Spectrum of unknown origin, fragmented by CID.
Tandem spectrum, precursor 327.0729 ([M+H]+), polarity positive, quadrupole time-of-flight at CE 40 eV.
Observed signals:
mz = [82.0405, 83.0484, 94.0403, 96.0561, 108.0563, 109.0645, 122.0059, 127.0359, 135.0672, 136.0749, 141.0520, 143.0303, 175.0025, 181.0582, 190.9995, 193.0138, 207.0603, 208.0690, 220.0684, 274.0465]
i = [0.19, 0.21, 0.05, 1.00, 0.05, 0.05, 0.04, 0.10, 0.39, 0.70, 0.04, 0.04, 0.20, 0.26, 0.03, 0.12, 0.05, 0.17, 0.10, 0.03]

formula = C13H12F2N4O2S
name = N-[1-(2-cyanoethyl)-1H-pyrazol-3-yl]-2,5-difluoro-4-methylbenzene-1-sulfonamide
smiles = c1(NS(=O)(=O)c2cc(F)c(C)cc2F)ccn(CCC#N)n1
